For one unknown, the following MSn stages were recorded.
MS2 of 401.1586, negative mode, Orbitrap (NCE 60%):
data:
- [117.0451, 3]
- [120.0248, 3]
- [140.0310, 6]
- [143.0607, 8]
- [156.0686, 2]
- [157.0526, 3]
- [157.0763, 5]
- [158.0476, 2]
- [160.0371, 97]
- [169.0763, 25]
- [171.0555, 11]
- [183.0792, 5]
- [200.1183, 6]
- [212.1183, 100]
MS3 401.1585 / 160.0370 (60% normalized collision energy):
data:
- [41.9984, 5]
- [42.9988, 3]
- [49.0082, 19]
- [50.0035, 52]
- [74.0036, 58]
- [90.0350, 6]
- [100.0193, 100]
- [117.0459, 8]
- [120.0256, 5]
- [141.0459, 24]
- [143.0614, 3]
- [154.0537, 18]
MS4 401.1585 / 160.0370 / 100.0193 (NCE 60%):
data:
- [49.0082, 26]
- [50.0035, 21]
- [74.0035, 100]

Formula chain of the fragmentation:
C21H20F3N4O-, minus C14H15N3O gives C7H5F3N-, minus F3H3 gives C7H2N-
Identify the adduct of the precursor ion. [M-H]-. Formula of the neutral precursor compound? C21H21F3N4O. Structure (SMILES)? O=C(CN1CCC(c2nc3ccccc3[nH]2)CC1)Nc1ccccc1C(F)(F)F.
